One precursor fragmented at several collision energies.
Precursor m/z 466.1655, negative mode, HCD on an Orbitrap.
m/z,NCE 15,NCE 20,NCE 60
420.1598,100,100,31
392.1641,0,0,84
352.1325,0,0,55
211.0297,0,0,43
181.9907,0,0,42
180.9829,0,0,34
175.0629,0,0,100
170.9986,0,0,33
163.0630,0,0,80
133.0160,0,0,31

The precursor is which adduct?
[M+HCOO]-
Which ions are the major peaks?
420.1598 C20H26N3O5S-; 392.1641 C19H26N3O4S-; 352.1325 C16H22N3O4S-; 181.9907 C7H4NO3S-; 170.9986 C6H5NO3S-; 163.0630 C9H9NO2-; 133.0160 C7H3NO2-
Candidate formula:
C20H27N3O5S
Canonical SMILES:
CCC1Oc2ccc(S(=O)(=O)N3CCC(C(=O)N4CCCC4)CC3)cc2NC1=O
Proper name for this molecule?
2-ETHYL-6-{[4-(PYRROLIDINE-1-CARBONYL)PIPERIDIN-1-YL]SULFONYL}-3,4-DIHYDRO-2H-1,4-BENZOXAZIN-3-ONE
